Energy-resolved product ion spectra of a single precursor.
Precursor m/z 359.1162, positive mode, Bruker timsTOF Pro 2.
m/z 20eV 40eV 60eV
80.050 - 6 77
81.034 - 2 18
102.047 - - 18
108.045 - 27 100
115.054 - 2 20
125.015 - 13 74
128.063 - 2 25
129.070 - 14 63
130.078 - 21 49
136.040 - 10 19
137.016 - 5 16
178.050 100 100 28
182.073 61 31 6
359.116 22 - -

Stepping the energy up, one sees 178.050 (C9H8NO3+) lose its lead to 108.045 (C6H6NO+).
Fragmented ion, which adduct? [M+H]+. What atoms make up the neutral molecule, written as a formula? C19H19ClN2O3. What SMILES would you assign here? CC(=O)Nc1ccc(O)c(C(=O)NCC2(c3cccc(Cl)c3)CC2)c1. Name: N-{[1-(3-chlorophenyl)cyclopropyl]methyl}-5-acetamido-2-hydroxybenzamide.
